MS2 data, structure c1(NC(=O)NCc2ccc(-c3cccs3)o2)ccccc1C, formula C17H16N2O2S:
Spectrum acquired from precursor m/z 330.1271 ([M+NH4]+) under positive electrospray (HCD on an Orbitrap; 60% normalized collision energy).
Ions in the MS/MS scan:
(70.0284 4.6), (79.0538 22.9), (95.0487 4.8), (97.0102 3.6), (103.0539 17.2)
(105.0695 73.7), (114.0545 4.3), (120.0566 12.4), (124.0213 5.1), (135.0801 100.0)
(151.0322 9.6), (152.0160 4.5), (179.0273 61.6), (241.9928 11.3), (269.0757 7.0)
